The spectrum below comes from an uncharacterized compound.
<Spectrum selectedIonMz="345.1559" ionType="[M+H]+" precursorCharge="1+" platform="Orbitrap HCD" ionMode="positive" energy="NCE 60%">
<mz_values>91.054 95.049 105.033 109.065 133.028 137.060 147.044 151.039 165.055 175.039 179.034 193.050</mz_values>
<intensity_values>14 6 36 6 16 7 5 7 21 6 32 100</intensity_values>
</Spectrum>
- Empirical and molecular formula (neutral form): C17H20N4O4
- Functional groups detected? carboxylic acid; amide; methoxy; benzene ring; pyrrolidine
- Which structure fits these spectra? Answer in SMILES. c1(C(=O)N2CCCC2c2nncn2C)cc(C(=O)O)c(OC)cc1C
